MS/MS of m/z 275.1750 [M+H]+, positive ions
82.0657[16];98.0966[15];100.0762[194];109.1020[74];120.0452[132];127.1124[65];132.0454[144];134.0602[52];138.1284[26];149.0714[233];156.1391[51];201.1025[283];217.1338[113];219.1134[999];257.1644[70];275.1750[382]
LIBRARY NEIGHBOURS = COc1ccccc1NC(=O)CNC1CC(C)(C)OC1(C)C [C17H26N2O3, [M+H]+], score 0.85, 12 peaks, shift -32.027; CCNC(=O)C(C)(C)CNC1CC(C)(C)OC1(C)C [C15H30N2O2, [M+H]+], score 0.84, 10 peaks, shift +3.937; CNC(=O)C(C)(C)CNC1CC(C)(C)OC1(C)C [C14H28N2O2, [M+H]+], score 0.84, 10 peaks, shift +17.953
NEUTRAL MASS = 274.1681
CANDIDATE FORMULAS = C16H22N2O2 (-1.5 ppm), C13H23FN2O3 (-5.6 ppm), C15H27ClO2 (-8.1 ppm), C12H18N8 (+8.3 ppm); 10 CHNOPSFCl formulas within 10 ppm
FORMULA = C16H22N2O2
FRAGMENTS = 219.1134 C12H15N2O2+; 217.1338 C13H17N2O+; 201.1025 C12H13N2O+; 149.0714 C8H9N2O+; 132.0454 C8H6NO+; 120.0452 C7H6NO+; 109.1020 C8H13+; 100.0762 C5H10NO+
RDBE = 7
SMILES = CC1(C)CC(NCc2nc3ccccc3o2)C(C)(C)O1
NAME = N-[(1,3-benzoxazol-2-yl)methyl]-2,2,5,5-tetramethyloxolan-3-amine
INSTRUMENT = Bruker timsTOF Pro 2
COLLISION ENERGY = 20 eV
CCS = 160.5
